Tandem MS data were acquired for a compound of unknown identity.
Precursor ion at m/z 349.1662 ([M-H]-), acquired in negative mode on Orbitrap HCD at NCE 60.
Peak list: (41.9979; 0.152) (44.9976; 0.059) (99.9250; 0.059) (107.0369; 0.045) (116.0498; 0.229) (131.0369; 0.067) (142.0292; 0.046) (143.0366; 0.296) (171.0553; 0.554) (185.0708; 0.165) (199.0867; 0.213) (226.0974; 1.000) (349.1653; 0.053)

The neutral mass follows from [M-H]- as 349.1662 + 1.0073 = 350.1735 Da.
Against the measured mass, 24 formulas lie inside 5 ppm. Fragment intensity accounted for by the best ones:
C15H23ClN8 +0.2 ppm, 76%
C10H20F2N10O2 -1.1 ppm, 77%
C13H19FN10O +2.1 ppm, 96%
C20H22N4O2 -2.3 ppm, 98%
C13H27FN6S2 +3.5 ppm, 77%
Tied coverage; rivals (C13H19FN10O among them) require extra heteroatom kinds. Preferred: C20H22N4O2, -2.3 ppm, RDBE 12.
Key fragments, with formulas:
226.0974 C13H12N3O-, loss of C7H9NO
199.0867 C12H11N2O-, loss of C8H10N2O
185.0708 C11H9N2O-, loss of C9H12N2O
171.0553 C10H7N2O-, loss of C10H14N2O
116.0498 C8H6N-, loss of C12H15N3O2
Cleaved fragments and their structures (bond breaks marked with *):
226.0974 *N1CCN(C(=O)c2c[nH]c3ccccc23)CC1
116.0498 *c1c[nH]c2ccccc12
Compound: 3-{4-[(6-METHOXYPYRIDIN-3-YL)METHYL]PIPERAZINE-1-CARBONYL}-1H-INDOLE. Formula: C20H22N4O2. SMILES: COc1ccc(CN2CCN(C(=O)c3c[nH]c4ccccc34)CC2)cn1.
